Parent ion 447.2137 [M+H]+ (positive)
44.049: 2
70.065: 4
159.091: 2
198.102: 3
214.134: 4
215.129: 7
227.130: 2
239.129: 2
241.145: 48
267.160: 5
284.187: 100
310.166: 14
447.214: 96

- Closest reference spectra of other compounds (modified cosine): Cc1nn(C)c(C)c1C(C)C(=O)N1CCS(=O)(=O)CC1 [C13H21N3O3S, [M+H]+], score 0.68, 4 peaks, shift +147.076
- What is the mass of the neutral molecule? 446.2066
- Which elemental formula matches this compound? C24H26N6O3
- Product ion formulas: 310.166 C17H20N5O+, 284.187 C16H22N5+, 241.145 C14H17N4+
- Predicted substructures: aniline nitrogen, urea, benzene ring, piperazine, pyrimidine
- Write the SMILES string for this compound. Cc1ccc(Nc2nc(C)cc(N3CCN(C(=O)Nc4ccc5c(c4)OCO5)CC3)n2)cc1
- What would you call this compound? N-(2H-1,3-BENZODIOXOL-5-YL)-4-{6-METHYL-2-[(4-METHYLPHENYL)AMINO]PYRIMIDIN-4-YL}PIPERAZINE-1-CARBOXAMIDE
- Instrument: Orbitrap ID-X
- Which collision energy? merged NCE 20/45/60
